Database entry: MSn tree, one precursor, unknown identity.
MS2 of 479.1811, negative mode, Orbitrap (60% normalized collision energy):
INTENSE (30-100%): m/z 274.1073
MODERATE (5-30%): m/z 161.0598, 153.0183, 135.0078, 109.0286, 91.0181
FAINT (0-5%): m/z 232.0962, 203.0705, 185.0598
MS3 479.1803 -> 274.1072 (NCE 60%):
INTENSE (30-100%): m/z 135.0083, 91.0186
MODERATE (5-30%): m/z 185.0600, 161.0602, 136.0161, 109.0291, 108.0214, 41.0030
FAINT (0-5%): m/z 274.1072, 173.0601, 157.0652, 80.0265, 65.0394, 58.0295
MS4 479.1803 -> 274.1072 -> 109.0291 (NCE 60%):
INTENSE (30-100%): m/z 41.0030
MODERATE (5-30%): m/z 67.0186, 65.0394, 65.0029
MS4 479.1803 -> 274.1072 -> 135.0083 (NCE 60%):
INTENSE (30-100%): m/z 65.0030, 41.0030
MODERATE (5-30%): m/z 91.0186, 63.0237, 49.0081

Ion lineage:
C26H27N2O7- -(C11H11NO3)-> C15H16NO4- -(C9H11NO2)-> C6H5O2-
C26H27N2O7- -(C11H11NO3)-> C15H16NO4- -(C8H13NO)-> C7H3O3-
How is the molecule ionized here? [M-H]-
Best-fit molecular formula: C26H28N2O7
Please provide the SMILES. CC(=O)N1CCC2(CC1)CC(=O)c1ccc(OCC(=O)NC(Cc3ccccc3)C(=O)O)cc1O2
